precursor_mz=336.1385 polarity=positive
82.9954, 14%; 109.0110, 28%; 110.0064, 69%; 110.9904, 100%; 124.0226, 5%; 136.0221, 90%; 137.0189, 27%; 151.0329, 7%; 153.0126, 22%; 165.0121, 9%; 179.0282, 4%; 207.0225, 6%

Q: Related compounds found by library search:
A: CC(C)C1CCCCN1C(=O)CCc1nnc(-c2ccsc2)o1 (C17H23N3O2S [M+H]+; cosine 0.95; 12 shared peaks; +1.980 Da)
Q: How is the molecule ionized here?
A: [M+H]+
Q: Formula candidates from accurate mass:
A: C11H16F3N7O2 (-1.6 ppm), C16H21N3O3S (+2.6 ppm), C13H20ClF2N5O (-3.6 ppm), C14H23FNO5P (+4.3 ppm), C15H24Cl2FN3 (-5.7 ppm); 59 CHNOPSFCl formulas within 10 ppm
Q: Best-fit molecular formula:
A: C16H21N3O3S
Q: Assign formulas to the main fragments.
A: 165.0121 C7H5N2OS+, 153.0126 C6H5N2OS+, 151.0329 C7H7N2S+, 137.0189 C6H5N2S+, 82.9954 C4H3S+
Q: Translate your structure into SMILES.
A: N(CC)(CC1CCOC1)C(=O)CCc1nnc(-c2ccsc2)o1
Q: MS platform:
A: Bruker timsTOF Pro 2
Q: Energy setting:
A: 60 eV
Q: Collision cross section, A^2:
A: 178.6
